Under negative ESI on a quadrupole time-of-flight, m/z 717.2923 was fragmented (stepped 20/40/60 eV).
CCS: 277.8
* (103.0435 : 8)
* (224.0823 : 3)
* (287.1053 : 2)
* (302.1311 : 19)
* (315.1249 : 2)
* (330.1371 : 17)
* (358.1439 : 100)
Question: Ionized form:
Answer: [2M-H]-
Question: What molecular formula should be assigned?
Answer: C19H17N7O
Question: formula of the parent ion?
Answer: C38H33N14O2-
Question: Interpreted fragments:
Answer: 358.1439 C19H16N7O-; 103.0435 C7H5N-
Question: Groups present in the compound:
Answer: amide, benzene ring, pyrazole
Question: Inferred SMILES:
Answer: n1n[nH]c(-c2cccc(NC(=O)c3c(C)nn(-c4ccccc4)c3C)c2)n1
Question: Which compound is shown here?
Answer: 3,5-dimethyl-1-phenyl-N-[3-(1H-1,2,3,4-tetrazol-5-yl)phenyl]-1H-pyrazole-4-carboxamide
